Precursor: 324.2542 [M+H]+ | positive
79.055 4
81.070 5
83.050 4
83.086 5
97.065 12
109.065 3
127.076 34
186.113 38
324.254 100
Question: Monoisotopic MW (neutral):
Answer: 323.2460
Question: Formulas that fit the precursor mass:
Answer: C12H33N7OS (+0.6 ppm), C16H34FNO4 (-0.8 ppm), C19H33NO3 (+2.7 ppm); 9 CHNOPSFCl formulas within 10 ppm
Question: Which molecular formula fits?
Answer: C19H33NO3
Question: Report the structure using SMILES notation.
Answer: CN(C(=O)C1OCC2COCCC21)C1CCC(C(C)(C)C)CC1
Question: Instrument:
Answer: Bruker timsTOF Pro 2
Question: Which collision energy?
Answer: 20/40/60 eV combined
Question: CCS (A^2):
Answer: 184.4
